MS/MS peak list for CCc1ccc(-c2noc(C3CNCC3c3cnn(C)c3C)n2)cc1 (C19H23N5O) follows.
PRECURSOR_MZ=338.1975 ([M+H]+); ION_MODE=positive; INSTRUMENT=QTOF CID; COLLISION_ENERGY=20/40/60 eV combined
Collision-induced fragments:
```
109.0769,1.00
121.0769,0.21
122.0842,0.12
123.0924,0.21
135.0926,0.16
138.1036,0.26
150.1034,0.82
163.0875,0.26
173.0717,0.12
192.1140,0.51
309.1723,0.28
338.1979,0.96
```
CCS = 193.7
